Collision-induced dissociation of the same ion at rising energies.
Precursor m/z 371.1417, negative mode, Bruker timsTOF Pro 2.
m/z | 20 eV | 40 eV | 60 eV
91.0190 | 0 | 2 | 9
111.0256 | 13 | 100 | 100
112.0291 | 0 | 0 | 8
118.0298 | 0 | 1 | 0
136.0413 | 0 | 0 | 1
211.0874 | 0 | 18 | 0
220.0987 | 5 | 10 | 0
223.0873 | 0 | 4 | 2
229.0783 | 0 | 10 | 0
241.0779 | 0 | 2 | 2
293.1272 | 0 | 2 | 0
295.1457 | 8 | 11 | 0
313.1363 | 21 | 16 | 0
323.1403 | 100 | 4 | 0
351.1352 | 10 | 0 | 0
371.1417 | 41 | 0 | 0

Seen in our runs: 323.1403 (C19H19N2O3-) tops the low-energy scan, 111.0256 (C6H4FO-) tops the high-energy scan.
Adduct	[M-H]-
Formula	C20H21FN2O4
Smiles	O=C(COc1ccccc1F)Nc1cccc(C(=O)N2CCC(O)CC2)c1
Name	2-(2-fluorophenoxy)-N-[3-(4-hydroxypiperidine-1-carbonyl)phenyl]acetamide
